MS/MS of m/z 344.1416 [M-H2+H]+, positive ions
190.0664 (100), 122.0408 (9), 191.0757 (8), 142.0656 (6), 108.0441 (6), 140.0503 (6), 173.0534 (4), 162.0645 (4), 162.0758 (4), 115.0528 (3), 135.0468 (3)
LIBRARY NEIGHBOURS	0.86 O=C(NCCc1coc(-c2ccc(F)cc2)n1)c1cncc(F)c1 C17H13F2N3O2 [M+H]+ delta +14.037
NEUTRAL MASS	345.1489
FORMULA	C18H20FN3O3
FRAGMENTS	191.0757 C11H10FNO+; 190.0664 C11H9FNO+; 173.0534 C10H6FN2+; 142.0656 C10H8N+; 122.0408 C7H5FN+; 108.0441 C6H6NO+
SMILES	O=C(C1CCN(c2ccccc2F)C1)N1CC(c2cc(CO)on2)C1
INSTRUMENT	Bruker timsTOF Pro 2
COLLISION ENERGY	20/40/60 eV combined
CCS	186.9
